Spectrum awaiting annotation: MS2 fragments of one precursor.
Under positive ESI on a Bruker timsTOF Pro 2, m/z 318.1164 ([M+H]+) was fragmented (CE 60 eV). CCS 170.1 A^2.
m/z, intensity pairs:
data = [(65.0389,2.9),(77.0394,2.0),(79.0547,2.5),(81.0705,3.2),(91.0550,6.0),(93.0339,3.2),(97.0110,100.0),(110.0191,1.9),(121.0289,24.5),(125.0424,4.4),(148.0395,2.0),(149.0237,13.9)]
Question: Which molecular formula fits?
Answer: C17H19NO3S
Question: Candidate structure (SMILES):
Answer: CCN(C(=O)c1cccc(C(=O)O)c1)C(C)Cc1ccsc1
